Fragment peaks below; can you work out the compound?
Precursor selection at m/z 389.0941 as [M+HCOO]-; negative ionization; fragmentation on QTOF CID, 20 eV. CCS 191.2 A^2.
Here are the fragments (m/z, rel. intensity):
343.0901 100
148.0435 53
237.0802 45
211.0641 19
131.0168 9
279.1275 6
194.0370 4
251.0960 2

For [M+HCOO]- the neutral molecule weighs 389.0941 - 44.9982 = 344.0959.
Accurate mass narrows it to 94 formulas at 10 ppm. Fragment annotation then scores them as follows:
C15H21ClN2O3S -0.7 ppm, 100%
C16H14ClFN6 +1.9 ppm, 100%
C14H13FN8S -2.6 ppm, 100%
Although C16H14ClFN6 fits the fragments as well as C15H21ClN2O3S does, the formula is C15H21ClN2O3S (-0.7 ppm, RDBE 6).
Interpreting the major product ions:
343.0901 C15H20ClN2O3S-, loss of formic acid from the adduct (CH2O2)
279.1275 C15H20ClN2O-, loss of CH2O4S
211.0641 C10H12ClN2O-, loss of C6H10O4S
148.0435 C5H10NO2S-, loss of C11H12ClNO3
131.0168 C5H7O2S-, loss of C11H15ClN2O3
The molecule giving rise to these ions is CC1CS(=O)(=O)CCN1C(=O)NCCCc1cccc(Cl)c1 (C15H21ClN2O3S).
Alternative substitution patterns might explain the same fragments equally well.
